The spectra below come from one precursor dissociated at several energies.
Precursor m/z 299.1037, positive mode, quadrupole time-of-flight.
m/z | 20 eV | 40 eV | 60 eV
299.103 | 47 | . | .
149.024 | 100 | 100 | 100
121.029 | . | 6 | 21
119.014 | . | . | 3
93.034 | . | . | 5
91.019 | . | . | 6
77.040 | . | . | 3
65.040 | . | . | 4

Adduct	[M+H]+
Fragments	149.024 C8H5O3+; 121.029 C7H5O2+
Formula	C16H14N2O4
Smiles	CC1CN(C(=O)c2cccc3c2OCO3)c2cccnc2O1
